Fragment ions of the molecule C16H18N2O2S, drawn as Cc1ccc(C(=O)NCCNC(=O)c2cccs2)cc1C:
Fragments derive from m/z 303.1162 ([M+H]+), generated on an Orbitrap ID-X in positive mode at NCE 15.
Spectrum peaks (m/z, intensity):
strong (>30%): 133.0646 153.0479 303.1165
medium (5-30%): 154.0319 175.1229 176.1070
weak (<5%): 139.0552 285.1059
